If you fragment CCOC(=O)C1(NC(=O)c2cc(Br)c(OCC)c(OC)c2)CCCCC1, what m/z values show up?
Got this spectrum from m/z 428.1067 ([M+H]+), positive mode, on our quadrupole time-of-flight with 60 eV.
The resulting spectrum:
LARGE: 200.9553 [C7H6BrO2+] 228.9502 [C8H6BrO3+] | MEDIUM: 94.0417 [C6H6O+] 172.9604 [C6H6BrO+] 185.9315 | SMALL: 79.0180 [C5H3O+] 142.9500
Ion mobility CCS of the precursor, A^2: 196.2
